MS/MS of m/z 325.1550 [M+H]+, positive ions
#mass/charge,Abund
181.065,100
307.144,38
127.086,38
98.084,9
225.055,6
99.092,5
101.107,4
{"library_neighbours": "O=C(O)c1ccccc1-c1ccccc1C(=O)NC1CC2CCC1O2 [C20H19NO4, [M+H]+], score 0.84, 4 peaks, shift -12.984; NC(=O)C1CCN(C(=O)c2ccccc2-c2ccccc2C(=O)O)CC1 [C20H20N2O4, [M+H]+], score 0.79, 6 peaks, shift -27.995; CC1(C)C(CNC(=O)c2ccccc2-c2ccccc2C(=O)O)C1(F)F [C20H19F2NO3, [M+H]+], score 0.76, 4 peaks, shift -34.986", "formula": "C19H20N2O3", "precursor_ion": "C19H21N2O3+", "fragments": "307.144 C19H19N2O2+; 225.055 C14H9O3+; 181.065 C13H9O+; 127.086 C6H11N2O+; 101.107 C5H13N2+; 99.092 C5H11N2+; 98.084 C5H10N2+", "neutral_losses": "H2O (water) to 307.144", "rdbe": "11", "groups": "carboxylic acid, amide, tertiary amine, benzene ring, piperazine", "smiles": "CN1CCN(C(=O)c2ccccc2-c2ccccc2C(=O)O)CC1", "instrument": "Orbitrap ID-X", "collision_energy": "NCE 30"}
